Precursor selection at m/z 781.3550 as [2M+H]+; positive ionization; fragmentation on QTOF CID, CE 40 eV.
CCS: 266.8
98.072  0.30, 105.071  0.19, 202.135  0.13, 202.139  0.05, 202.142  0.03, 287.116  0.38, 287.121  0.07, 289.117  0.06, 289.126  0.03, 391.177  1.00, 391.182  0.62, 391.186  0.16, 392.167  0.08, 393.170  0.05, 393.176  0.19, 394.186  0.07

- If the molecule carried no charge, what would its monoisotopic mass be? 390.1726
- Determine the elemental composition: C19H26N4O3S
- Assigned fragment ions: 202.135 C12H16N3+, 105.071 C8H9+, 98.072 C4H8N3+
- Which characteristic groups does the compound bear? sulfone, urea, benzene ring, pyrazole
- Any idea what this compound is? 1-[(1,1-dioxo-1lambda6-thian-4-yl)methyl]-3-[4-methyl-1-(1-phenylethyl)-1H-pyrazol-3-yl]urea
- Any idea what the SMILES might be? Cc1cn(C(C)c2ccccc2)nc1NC(=O)NCC1CCS(=O)(=O)CC1
